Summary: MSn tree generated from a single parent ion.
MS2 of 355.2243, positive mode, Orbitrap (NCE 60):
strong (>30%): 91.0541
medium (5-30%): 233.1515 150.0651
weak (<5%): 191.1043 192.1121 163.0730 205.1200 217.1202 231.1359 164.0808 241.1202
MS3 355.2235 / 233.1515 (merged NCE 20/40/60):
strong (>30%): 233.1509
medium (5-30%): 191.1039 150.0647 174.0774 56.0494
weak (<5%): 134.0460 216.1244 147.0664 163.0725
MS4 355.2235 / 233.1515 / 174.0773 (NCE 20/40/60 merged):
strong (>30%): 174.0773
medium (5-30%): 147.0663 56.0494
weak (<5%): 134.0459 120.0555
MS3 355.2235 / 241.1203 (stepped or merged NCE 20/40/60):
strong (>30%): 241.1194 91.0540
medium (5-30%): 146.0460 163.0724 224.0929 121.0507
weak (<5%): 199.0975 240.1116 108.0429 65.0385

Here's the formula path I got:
C19H27N6O+, minus C8H10O gives C11H17N6+, minus C3H9N gives C8H8N5+
C19H27N6O+, minus C7H14O gives C12H13N6+
Fragmented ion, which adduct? [M+H]+
Assigned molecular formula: C19H26N6O
Molecular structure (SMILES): CCCn1cnc2c(NCc3ccccc3)nc(NC(CC)CO)nc21
What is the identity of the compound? Ca2+ channel agonist 1
